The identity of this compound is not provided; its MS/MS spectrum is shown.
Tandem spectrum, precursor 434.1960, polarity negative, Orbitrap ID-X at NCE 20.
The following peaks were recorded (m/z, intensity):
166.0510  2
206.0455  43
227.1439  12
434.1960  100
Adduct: [M-H]-
Formula: C26H29NO5
Smiles: COC(=O)c1ccc(O)c(NC(=O)COc2ccc(C34CC5CC(CC(C5)C3)C4)cc2)c1
